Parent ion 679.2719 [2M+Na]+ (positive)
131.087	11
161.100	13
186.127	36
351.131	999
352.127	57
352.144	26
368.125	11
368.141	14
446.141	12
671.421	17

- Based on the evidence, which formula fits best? C18H20N2O4
- Major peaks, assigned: 351.131 C18H20N2NaO4+
- Proposed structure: CCOc1ccc(C2CC2NC(=O)c2c[nH]c(=O)cc2OC)cc1
- Give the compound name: N-[(1R,2S)-2-(4-ethoxyphenyl)cyclopropyl]-4-methoxy-6-oxo-1,6-dihydropyridine-3-carboxamide
- MS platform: Bruker timsTOF Pro 2
- Collision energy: stepped 20/40/60 eV
